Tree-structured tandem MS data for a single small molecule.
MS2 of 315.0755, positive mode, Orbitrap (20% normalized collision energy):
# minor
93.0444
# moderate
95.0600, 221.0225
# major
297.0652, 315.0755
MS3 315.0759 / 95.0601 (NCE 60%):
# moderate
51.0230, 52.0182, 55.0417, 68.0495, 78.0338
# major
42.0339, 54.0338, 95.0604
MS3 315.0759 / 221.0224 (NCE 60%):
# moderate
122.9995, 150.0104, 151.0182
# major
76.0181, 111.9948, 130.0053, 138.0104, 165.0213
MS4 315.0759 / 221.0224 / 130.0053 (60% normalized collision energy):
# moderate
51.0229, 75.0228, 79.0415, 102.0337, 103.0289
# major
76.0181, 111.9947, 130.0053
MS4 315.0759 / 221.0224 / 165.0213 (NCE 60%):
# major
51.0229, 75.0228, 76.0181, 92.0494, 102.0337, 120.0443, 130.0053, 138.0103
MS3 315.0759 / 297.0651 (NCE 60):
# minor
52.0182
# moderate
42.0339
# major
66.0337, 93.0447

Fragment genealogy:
C14H12ClN6O+, minus C9H5ClN4O gives C5H7N2+
C14H12ClN6O+, minus C5H6N2 gives C9H6ClN4O+, minus CN2O gives C8H6ClN2+
C14H12ClN6O+, minus H2O gives C14H10ClN6+
{"adduct": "[M+H]+", "formula": "C14H11ClN6O", "smiles": "Cc1nccc(C(=O)Nc2ccn(-c3ncccc3Cl)n2)n1"}
